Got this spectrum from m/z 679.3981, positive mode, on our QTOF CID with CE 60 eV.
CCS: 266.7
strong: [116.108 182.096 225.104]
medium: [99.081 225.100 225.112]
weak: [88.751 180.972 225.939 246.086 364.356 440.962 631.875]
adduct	[2M+H]+
neutral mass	339.1947
formula	C20H25N3O2
fragments	225.104 C14H13N2O+, 182.096 C13H12N+, 116.108 C6H14NO+, 99.081 C6H11O+
groups	urea; benzene ring; pyridine
smiles	C(C)(NC(=O)NC(C)C1CCCO1)c1ccc(-c2cccnc2)cc1
name	3-[1-(oxolan-2-yl)ethyl]-1-{1-[4-(pyridin-3-yl)phenyl]ethyl}urea
